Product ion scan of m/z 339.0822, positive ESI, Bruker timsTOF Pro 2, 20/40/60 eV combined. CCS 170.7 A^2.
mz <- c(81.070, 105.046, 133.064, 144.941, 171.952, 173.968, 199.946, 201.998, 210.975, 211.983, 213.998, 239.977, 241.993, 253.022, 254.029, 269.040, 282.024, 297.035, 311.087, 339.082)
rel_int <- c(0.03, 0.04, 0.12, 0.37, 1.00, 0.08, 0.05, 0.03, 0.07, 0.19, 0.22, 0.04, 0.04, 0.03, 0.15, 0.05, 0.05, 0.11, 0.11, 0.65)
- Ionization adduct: [M+H]+
- Give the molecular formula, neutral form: C14H19BrN4O
- Candidate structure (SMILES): n1cc(Br)c(C(=O)N(CC=C)C2CC2)nc1NC(C)C
- Assigned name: 5-bromo-N-cyclopropyl-N-(prop-2-en-1-yl)-2-[(propan-2-yl)amino]pyrimidine-4-carboxamide
